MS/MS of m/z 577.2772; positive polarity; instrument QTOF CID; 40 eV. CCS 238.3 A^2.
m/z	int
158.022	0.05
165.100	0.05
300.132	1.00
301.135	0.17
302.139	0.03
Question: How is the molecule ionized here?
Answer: [2M+Na]+
Question: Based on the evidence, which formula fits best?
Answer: C14H19N3O3
Question: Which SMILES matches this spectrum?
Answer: Cc1ccc(C(=O)NC(C)CN2CCCC2=O)c(=O)[nH]1
Question: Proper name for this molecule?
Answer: 6-methyl-2-oxo-N-[1-(2-oxopyrrolidin-1-yl)propan-2-yl]-1,2-dihydropyridine-3-carboxamide
